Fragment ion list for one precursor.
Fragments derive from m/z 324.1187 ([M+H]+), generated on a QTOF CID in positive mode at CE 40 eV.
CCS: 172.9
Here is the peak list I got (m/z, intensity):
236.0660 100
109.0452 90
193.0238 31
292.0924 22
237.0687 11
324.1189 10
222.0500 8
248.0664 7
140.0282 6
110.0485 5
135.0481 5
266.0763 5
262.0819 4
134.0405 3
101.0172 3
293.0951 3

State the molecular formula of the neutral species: C15H18FN3O2S
Annotation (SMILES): COCC1CN(c2nnc(Cc3ccc(F)cc3)s2)CCO1
Give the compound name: 4-{5-[(4-fluorophenyl)methyl]-1,3,4-thiadiazol-2-yl}-2-(methoxymethyl)morpholine
